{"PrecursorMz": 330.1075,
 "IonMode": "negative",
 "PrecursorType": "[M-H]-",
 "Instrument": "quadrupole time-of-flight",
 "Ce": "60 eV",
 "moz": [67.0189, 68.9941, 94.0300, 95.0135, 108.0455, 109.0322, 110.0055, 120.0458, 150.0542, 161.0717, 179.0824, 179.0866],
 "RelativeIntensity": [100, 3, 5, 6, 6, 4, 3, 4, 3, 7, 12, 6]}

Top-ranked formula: C14H16F3N3O3
Propose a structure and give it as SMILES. O=C(NC1(C(F)(F)F)CC1)N1CCN(C(=O)c2ccco2)CC1
Exam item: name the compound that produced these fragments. 4-(furan-2-carbonyl)-N-[1-(trifluoromethyl)cyclopropyl]piperazine-1-carboxamide
